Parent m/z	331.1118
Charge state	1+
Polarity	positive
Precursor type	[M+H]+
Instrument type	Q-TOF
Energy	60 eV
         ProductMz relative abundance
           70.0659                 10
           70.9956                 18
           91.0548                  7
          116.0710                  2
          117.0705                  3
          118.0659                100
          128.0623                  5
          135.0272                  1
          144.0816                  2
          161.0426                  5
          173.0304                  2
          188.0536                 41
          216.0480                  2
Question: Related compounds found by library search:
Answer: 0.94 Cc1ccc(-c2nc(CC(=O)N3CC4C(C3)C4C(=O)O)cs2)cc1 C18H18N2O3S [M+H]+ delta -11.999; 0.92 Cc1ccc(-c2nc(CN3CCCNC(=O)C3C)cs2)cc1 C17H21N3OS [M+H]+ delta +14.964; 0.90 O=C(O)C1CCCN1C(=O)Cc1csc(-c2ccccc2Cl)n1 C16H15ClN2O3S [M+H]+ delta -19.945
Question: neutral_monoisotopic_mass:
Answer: 330.1038
Question: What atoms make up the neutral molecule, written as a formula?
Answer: C17H18N2O3S
Question: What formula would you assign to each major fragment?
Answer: 188.0536 C11H10NS+; 91.0548 C7H7+; 70.0659 C4H8N+
Question: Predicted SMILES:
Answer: Cc1ccc(-c2nc(CC(=O)N3CCCC3C(=O)O)cs2)cc1
Question: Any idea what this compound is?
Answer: (2R)-1-{2-[2-(4-methylphenyl)-1,3-thiazol-4-yl]acetyl}pyrrolidine-2-carboxylic acid
